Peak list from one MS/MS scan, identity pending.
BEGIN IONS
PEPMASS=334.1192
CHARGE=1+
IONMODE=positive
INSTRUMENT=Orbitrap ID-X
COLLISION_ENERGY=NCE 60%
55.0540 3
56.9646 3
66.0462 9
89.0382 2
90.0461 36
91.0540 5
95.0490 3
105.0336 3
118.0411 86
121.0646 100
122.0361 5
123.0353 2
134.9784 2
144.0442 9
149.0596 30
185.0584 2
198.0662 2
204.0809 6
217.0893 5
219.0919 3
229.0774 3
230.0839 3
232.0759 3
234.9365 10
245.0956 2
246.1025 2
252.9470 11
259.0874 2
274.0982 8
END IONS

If [M+H]+ is correct, the neutral compound is 334.1192 - 1.0073 = 333.1119 Da.
There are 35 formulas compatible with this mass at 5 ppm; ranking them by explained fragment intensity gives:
C10H17FN7O3P +1.4 ppm, 93%
C9H13F2N9O3 +2.9 ppm, 93%
C19H15N3O3 +1.7 ppm, 92%
Result: C19H15N3O3 (+1.7 ppm, RDBE 14). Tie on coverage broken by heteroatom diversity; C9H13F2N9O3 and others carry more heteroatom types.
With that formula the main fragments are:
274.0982 C17H12N3O+, loss of C2H4O2
217.0893 C16H11N+, loss of C3H5N2O3
204.0809 C15H10N+, loss of C4H6N2O3
149.0596 C9H9O2+, loss of C10H7N3O
121.0646 C8H9O+, loss of C11H7N3O2
118.0411 C8H6O+, loss of C11H10N3O2
90.0461 C7H6+, loss of C12H10N3O3
Annotation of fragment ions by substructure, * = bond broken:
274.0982 *c1ccc(Cn2c(-c3nnco3)cc3ccccc32)cc1
204.0809 *c1ccc(Cn2c(*)cc3ccccc32)cc1
149.0596 *Cc1ccc(C(=O)OC)cc1
121.0646 *Cc1ccc(C(*)=O)cc1
Identified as COC(=O)c1ccc(Cn2c(-c3nnco3)cc3ccccc32)cc1 (molecular formula C19H15N3O3).
